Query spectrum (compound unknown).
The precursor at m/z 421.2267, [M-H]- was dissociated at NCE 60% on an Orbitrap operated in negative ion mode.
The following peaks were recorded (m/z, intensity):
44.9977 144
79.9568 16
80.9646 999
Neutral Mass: 422.2338
Precursor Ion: C20H37O7S-
Fragments: 80.9646 HO3S-, 44.9977 CHO2-
Formula: C20H38O7S
Rdbe: 2
Class: Lipids and lipid-like molecules > Fatty Acyls > Fatty acid esters
Groups: ester, sulfonic acid
Smiles: CCCCC(CC)COC(=O)CC(C(=O)OCC(CC)CCCC)S(=O)(=O)O
Name: Docusate
